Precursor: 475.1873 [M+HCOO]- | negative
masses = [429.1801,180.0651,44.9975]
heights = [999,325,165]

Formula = C26H26N2O4
Precursor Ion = C27H27N2O6-
Fragments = 429.1801 C26H25N2O4-
Smiles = COc1ccc(OCC(=O)NCC(c2ccc(OC)cc2)c2c[nH]c3ccccc23)cc1
Name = N-[2-(1H-indol-3-yl)-2-(4-methoxyphenyl)ethyl]-2-(4-methoxyphenoxy)acetamide
Instrument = Orbitrap ID-X
Collision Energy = 20% (normalized)
